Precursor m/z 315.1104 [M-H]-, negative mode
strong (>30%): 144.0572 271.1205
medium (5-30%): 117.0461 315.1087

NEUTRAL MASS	316.1172
FORMULA	C15H16N4O4
NAME	2-[4-(1-phenyl-1H-1,2,4-triazole-3-carbonyl)morpholin-3-yl]acetic acid
SMILES	O=C(O)CC1COCCN1C(=O)c1ncn(-c2ccccc2)n1
INSTRUMENT	Bruker timsTOF Pro 2
COLLISION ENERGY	20 eV
CCS	183.8
